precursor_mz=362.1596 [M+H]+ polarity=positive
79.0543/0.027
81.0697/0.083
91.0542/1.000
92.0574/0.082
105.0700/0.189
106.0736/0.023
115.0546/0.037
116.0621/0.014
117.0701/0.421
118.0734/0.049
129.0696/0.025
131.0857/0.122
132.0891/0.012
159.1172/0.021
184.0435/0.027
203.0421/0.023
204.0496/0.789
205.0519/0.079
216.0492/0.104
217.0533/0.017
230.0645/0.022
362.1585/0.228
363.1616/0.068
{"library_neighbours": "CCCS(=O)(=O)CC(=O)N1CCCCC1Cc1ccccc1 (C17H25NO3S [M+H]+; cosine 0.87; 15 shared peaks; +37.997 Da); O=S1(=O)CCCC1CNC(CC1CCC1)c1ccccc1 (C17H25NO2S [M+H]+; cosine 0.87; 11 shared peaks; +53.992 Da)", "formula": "C18H18F3N5", "fragments": "216.0492 C7H5F3N5+; 204.0496 C6H5F3N5+; 131.0857 C10H11+; 117.0701 C9H9+; 115.0546 C9H7+; 105.0700 C8H9+; 91.0542 C7H7+; 81.0697 C6H9+", "diagnostic_ions": "91.0542 = benzyl/tropylium", "name": "2-benzyl-2-methyl-1-[5-(trifluoromethyl)-[1,2,4]triazolo[1,5-a]pyrimidin-7-yl]pyrrolidine", "smiles": "CC1(Cc2ccccc2)CCCN1c1cc(C(F)(F)F)nc2ncnn12", "instrument": "Bruker timsTOF Pro 2", "collision_energy": "40 eV", "ccs": "175.1"}
